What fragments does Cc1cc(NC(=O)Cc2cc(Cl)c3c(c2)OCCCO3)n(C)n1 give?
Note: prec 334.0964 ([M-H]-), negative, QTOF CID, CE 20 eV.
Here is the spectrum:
Dominant [above 30% of base peak]: 334.0971 / 167.0271 / 197.0374
Intermediate [5-30%]: 141.0112
Minor [below 5%]: 153.0100 / 223.0156
